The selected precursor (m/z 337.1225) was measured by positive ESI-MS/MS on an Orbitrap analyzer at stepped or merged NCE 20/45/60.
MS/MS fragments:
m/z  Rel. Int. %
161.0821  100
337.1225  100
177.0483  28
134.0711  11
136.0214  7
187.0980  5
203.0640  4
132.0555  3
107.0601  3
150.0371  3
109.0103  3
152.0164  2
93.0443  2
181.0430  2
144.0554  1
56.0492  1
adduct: [M+H]+
formula: C17H16N6S
smiles: c1ccc2c(N3CCN(c4nccn5nccc45)CC3)nsc2c1
